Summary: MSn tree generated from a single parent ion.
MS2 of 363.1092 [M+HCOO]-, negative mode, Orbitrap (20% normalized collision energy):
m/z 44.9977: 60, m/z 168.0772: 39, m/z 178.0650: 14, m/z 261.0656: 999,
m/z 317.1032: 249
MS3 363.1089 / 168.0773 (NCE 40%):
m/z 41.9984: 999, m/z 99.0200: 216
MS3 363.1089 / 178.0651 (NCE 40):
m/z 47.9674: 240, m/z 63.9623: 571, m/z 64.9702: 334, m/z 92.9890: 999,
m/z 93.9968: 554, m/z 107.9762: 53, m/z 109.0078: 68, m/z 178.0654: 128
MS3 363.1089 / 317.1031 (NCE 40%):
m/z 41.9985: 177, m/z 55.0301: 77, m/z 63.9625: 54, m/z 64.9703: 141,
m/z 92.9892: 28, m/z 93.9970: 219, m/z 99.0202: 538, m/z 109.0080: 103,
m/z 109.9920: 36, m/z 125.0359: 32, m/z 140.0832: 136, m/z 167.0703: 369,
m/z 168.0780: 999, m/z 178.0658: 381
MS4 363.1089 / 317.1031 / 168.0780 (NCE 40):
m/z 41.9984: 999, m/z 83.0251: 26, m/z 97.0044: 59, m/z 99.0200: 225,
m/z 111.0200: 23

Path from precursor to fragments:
C11H19N6O6S-, minus C4H9N3O4S gives C7H10N3O2-
C11H19N6O6S-, minus C6H7N3O4 gives C5H12N3O2S-
C11H19N6O6S-, minus CH2O2 gives C10H17N6O4S-, minus C3H7N3O2S gives C7H10N3O2-
- what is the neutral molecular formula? C10H18N6O4S
- Structure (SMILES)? c1(=O)n(C)cnn1CC(=O)N1CCN(S(=O)(=O)NC)CC1
